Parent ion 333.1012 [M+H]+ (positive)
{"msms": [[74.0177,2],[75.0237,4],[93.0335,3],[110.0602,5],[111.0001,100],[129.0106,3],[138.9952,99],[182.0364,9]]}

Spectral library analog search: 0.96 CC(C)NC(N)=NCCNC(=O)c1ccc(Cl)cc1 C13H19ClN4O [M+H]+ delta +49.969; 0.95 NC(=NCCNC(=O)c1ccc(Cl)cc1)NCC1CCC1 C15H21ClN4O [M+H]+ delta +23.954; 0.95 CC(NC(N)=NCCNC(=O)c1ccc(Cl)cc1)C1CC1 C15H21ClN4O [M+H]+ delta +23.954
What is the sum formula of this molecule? C17H17ClN2O3
Which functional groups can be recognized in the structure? amide; benzene ring; aryl chloride
Molecular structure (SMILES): CC(=O)Nc1cccc(OCCNC(=O)c2cccc(Cl)c2)c1
MS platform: Bruker timsTOF Pro 2
Which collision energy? 60 eV
CCS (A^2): 169.0
